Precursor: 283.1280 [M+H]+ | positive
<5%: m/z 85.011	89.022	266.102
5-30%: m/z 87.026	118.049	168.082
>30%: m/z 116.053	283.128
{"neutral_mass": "282.1202", "formula": "C14H19FN2OS", "fragments": "168.082 C9H11FNO+; 116.053 C5H10NS+; 87.026 C4H7S+", "smiles": "NC(=O)C(CNC1CCSC1)Cc1ccc(F)cc1", "instrument": "Bruker timsTOF Pro 2", "collision_energy": "20 eV", "ccs": "160.4"}
